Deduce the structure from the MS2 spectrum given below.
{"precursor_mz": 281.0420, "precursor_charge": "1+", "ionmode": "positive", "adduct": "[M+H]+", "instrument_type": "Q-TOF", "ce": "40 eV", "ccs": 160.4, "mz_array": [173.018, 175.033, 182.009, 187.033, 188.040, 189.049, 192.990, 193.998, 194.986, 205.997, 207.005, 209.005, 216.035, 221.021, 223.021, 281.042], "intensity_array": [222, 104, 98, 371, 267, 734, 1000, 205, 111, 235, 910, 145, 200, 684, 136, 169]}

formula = C12H12N2O2S2
name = methyl 2-{7-thia-9,11-diazatricyclo[6.4.0.0,2,6]dodeca-1(12),2(6),8,10-tetraen-12-ylsulfanyl}acetate
smiles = COC(=O)CSc1ncnc2sc3c(c12)CCC3
